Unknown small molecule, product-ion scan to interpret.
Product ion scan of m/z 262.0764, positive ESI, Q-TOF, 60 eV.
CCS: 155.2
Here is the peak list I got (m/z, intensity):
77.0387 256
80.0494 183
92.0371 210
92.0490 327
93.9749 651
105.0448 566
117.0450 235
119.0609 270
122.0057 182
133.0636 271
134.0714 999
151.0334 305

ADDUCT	[M+H]+
FORMULA	C11H11N5OS
SMILES	Cc1nc(CSc2nnc(C)c(C)c2C#N)no1
